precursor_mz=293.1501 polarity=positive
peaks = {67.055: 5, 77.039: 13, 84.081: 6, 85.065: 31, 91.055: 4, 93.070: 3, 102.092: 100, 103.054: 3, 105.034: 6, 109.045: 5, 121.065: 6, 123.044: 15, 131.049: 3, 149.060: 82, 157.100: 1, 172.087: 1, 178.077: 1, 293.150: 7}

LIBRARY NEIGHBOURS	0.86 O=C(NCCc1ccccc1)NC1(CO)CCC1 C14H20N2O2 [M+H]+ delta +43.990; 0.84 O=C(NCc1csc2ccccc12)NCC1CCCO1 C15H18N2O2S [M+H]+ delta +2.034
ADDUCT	[M+H]+
CANDIDATE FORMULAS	C15H20N2O4 (+1.8 ppm), C10H20F4N2O3 (+6.2 ppm), C15H20F4O (-7.5 ppm), C14H23F2O2P (+8.4 ppm); 23 CHNOPSFCl formulas within 10 ppm
FORMULA	C15H20N2O4
FRAGMENTS	149.060 C9H9O2+, 123.044 C7H7O2+, 102.092 C5H12NO+, 85.065 C5H9O+, 77.039 C6H5+
DIAGNOSTIC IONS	91.055 = benzyl/tropylium, 77.039 = phenyl
GROUPS	urea, benzene ring
SMILES	O=C(NCc1ccc2c(c1)OCCO2)NCC1CCCO1
INSTRUMENT	Bruker timsTOF Pro 2
COLLISION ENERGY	stepped 20/40/60 eV
CCS	167.6
